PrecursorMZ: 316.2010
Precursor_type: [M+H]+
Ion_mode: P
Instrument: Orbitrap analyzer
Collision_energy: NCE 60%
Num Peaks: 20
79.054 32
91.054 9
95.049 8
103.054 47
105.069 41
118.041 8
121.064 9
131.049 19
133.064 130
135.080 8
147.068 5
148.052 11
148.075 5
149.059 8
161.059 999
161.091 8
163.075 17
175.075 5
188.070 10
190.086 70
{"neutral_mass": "315.1947", "precursor_ion": "C18H26N3O2+", "fragments": "190.086 C11H12NO2+, 161.059 C10H9O2+, 133.064 C9H9O+", "formula": "C18H25N3O2", "rdbe": "8", "groups": "amide, methoxy, primary amine, secondary amine, benzene ring, pyrrolidine", "smiles": "COc1ccc(C(=O)N2CC3CCCC3(N)C2)c2c1CNCC2"}
